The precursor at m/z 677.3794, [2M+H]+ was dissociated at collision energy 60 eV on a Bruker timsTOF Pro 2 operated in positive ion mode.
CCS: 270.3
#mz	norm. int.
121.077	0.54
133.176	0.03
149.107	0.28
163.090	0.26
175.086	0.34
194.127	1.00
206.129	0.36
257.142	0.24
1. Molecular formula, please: C18H22N6O
2. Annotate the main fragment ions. 206.129 C11H16N3O+; 194.127 C10H16N3O+; 121.077 C7H9N2+
3. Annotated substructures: lactam, nitrile, pyridine, pyrazole
4. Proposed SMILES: Cc1nc(NCC2CCC(=O)N(C)C2c2cnn(C)c2)ccc1C#N
